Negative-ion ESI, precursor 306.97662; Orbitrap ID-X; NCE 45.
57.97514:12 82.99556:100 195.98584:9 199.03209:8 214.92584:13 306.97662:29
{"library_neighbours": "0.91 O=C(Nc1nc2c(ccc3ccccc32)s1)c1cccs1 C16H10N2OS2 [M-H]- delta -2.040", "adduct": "[M-H]-", "formula": "C13H9ClN2OS2", "fragments": "82.99556 C4H3S-", "rdbe": "10", "smiles": "Cc1cc2sc(NC(=O)c3cccs3)nc2cc1Cl"}
